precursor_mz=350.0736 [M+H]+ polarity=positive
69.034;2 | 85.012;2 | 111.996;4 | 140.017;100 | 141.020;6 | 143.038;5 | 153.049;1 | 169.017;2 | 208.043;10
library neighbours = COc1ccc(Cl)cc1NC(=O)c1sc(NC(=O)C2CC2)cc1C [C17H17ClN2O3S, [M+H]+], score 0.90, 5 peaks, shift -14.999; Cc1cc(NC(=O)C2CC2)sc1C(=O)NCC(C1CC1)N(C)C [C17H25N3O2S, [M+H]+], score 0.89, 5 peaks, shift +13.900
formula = C16H16ClN3O2S
fragments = 208.043 C10H10NO2S+, 143.038 C6H8ClN2+, 140.017 C6H6NOS+, 111.996 C5H3ClN+
name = N-(5-chloropyridin-2-yl)-5-cyclopropaneamido-N,3-dimethylthiophene-2-carboxamide
smiles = N(C)(C(=O)c1sc(NC(=O)C2CC2)cc1C)c1ccc(Cl)cn1
instrument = Bruker timsTOF Pro 2
collision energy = 40 eV
ccs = 185.4
